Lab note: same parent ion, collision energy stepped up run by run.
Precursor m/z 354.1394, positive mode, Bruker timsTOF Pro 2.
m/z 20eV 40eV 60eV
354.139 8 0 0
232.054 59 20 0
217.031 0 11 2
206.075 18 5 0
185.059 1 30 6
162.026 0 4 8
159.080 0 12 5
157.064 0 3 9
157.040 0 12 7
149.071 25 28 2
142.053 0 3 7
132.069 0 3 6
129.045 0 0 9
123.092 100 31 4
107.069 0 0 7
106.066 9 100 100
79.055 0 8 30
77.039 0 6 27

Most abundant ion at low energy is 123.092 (C7H11N2+); at high energy it is 106.066 (C7H8N+).
ADDUCT: [M+H]+
FORMULA: C18H19N5OS
SMILES: CSc1cnn(-c2ccccc2)c1NC(=O)NCc1cccc(C)n1
NAME: 1-[(6-methylpyridin-2-yl)methyl]-3-[4-(methylsulfanyl)-1-phenyl-1H-pyrazol-5-yl]urea
